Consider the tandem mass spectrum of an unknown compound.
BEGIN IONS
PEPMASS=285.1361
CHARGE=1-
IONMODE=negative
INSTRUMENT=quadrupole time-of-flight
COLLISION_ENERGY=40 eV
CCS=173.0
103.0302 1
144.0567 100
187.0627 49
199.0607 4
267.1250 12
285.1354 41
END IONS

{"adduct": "[M-H]-", "neutral_mass": "286.1430", "precursor_ion": "C15H17N4O2-", "fragments": "267.1250 C15H15N4O-, 199.0607 C10H7N4O-, 187.0627 C9H7N4O-, 144.0567 C8H6N3-", "neutral_losses": "H2O (water) to 267.1250", "formula": "C15H18N4O2", "rdbe": "9", "groups": "amide; alcohol; pyridine; piperidine; pyrazole", "smiles": "CC1(O)CCN(C(=O)c2cc(-c3ccncc3)[nH]n2)CC1"}
